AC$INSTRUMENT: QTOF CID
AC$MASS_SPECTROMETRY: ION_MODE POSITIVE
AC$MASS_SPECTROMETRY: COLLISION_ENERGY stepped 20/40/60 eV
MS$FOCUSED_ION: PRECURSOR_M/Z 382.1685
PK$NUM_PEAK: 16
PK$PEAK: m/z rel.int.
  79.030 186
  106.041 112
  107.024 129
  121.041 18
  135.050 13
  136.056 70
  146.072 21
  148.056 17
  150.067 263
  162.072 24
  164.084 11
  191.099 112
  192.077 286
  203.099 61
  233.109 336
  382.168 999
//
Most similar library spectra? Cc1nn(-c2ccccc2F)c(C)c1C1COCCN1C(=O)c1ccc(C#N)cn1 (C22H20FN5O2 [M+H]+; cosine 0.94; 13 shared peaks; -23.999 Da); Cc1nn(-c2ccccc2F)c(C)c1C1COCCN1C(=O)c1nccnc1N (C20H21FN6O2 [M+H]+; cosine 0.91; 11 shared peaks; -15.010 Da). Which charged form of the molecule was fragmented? [M+H]+. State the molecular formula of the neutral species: C20H20FN5O2. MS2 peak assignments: 233.109 C13H14FN2O+, 192.077 C9H10N3O2+, 107.024 C5H3N2O+. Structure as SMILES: Cc1nn(-c2ccccc2F)c(C)c1C1COCCN1C(=O)c1cnccn1.
